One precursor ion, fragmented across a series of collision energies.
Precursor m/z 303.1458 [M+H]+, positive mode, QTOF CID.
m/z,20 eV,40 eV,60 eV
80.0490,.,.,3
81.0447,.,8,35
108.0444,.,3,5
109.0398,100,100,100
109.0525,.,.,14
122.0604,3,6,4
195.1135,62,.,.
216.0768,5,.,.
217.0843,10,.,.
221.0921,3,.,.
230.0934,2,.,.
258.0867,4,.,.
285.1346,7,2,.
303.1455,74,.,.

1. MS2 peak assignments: 195.1135 C10H15N2O2+, 109.0398 C5H5N2O+, 81.0447 C4H5N2+
2. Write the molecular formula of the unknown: C15H18N4O3
3. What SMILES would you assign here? c1(OCC(=O)N(C)C)ccc(NC(=O)c2c[nH]c(C)n2)cc1
